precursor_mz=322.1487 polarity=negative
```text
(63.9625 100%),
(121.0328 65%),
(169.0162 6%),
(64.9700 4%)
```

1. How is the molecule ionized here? [M-H]-
2. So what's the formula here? C17H25NO3S
3. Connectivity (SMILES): c1cccc(C2(CNC(=O)CCS(=O)(=O)CC(C)C)CC2)c1
4. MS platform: Bruker timsTOF Pro 2
5. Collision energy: 40 eV
6. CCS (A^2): 179.5
